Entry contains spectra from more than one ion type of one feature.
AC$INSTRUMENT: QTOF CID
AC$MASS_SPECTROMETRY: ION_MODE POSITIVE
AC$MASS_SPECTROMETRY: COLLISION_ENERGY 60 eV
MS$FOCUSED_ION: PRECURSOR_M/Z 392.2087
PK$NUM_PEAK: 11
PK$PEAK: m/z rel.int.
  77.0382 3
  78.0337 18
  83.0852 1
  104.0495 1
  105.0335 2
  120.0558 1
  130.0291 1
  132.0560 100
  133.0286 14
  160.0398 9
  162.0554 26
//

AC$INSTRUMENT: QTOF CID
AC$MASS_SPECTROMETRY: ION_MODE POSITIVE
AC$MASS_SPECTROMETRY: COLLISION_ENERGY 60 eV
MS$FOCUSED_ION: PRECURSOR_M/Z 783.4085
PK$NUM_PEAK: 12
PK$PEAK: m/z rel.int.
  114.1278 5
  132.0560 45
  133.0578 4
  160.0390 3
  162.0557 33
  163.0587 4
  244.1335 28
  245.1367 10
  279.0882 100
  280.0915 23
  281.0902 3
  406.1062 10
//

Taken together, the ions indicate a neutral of 391.2014 from 392.2087 as [M+H]+, 391.2006 from 783.4085 as [2M+H]+.
FORMULA	C22H25N5O2
FRAGMENTS	from the [2M+H]+ precursor, 279.0882 C15H11N4O2+, 244.1335 C15H18NO2+, 162.0557 C9H8NO2+, 132.0560 C7H6N3+, 114.1278 C7H16N+
SMILES	CN(C(=O)c1ccccc1C(=O)NCc1nnc2ccccn12)C1CCCCC1
NAME	N1-cyclohexyl-N1-methyl-N2-({[1,2,4]triazolo[4,3-a]pyridin-3-yl}methyl)benzene-1,2-dicarboxamide
